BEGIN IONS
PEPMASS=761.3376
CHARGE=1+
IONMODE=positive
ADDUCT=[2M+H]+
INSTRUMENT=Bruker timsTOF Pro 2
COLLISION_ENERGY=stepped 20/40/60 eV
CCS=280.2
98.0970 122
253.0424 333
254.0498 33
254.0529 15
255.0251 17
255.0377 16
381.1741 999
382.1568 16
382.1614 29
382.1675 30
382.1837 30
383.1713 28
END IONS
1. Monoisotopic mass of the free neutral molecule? 380.1671
2. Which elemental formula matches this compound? C21H24N4OS
3. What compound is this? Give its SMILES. CN1CCC(N(C)C(=O)c2cn(-c3ccccc3)nc2-c2cccs2)CC1
